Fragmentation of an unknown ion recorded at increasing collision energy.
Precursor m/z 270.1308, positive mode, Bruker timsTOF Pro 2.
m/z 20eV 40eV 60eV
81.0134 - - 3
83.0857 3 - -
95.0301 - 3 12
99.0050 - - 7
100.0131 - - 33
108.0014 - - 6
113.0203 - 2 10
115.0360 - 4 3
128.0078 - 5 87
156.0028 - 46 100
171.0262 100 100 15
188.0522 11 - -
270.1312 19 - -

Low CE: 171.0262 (C8H5F2O2+) most intense. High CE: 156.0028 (C7H2F2O2+) most intense.
{"adduct": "[M+H-H2O]+", "fragments": "188.0522 C8H8F2NO2+, 171.0262 C8H5F2O2+, 156.0028 C7H2F2O2+, 128.0078 C6H2F2O+, 113.0203 C6H3F2+, 100.0131 C5H2F2+", "formula": "C14H19F2NO3", "smiles": "COc1c(F)ccc(F)c1C(=O)NCCC(O)C(C)C"}
